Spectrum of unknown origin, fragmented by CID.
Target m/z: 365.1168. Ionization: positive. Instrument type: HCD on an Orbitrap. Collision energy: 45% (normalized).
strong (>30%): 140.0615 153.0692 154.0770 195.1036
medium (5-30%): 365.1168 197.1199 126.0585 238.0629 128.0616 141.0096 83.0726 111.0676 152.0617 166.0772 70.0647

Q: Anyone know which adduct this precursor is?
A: [M+H]+
Q: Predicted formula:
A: C17H18ClFN4O2
Q: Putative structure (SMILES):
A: Cc1ncnc(N2CCN(C(=O)COc3cccc(Cl)c3)CC2)c1F
